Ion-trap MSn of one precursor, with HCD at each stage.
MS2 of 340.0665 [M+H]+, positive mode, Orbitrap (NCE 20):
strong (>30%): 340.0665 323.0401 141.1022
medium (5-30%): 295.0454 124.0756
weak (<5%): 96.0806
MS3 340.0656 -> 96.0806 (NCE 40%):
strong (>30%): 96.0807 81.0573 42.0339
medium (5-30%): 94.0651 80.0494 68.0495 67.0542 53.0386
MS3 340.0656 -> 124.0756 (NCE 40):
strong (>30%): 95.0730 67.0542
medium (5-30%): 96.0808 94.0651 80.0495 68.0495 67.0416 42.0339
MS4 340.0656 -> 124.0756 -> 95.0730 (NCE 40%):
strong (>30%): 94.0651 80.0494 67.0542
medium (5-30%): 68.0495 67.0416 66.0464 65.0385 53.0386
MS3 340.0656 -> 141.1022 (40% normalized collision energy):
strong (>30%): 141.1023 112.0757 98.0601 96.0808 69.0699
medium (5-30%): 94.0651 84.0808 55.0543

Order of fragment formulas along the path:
C14H19BrN3O2+ -(C8H9BrN2O2)-> C6H10N+
C14H19BrN3O2+ -(C7H9BrN2O)-> C7H10NO+ -(CHO)-> C6H9N+
C14H19BrN3O2+ -(C7H6BrNO)-> C7H13N2O+
Write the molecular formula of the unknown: C14H18BrN3O2
Putative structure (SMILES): c1cc(Br)ccc1NC(=O)CN1CCC(C(N)=O)CC1
